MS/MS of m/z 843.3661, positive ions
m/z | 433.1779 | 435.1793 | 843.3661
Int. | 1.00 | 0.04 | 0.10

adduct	[2M+Na]+
formula	C20H30N2O5S
instrument	Bruker timsTOF Pro 2
collision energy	20 eV
ccs	286.0
